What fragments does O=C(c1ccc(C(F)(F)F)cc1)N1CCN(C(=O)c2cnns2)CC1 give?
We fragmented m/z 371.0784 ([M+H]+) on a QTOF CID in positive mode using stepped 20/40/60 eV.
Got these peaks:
[84.9753, 32],[145.0266, 443] C7H4F3+,[173.0221, 999],[216.0639, 29] C10H9F3NO+,[242.0792, 32] C12H11F3NO+,[257.0901, 32] C12H12F3N2O+,[259.1057, 71] C12H14F3N2O+,[285.0850, 83] C13H12F3N2O2+,[315.0774, 24],[343.0734, 29],[371.0787, 32] C15H14F3N4O2S+
CCS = 187.8
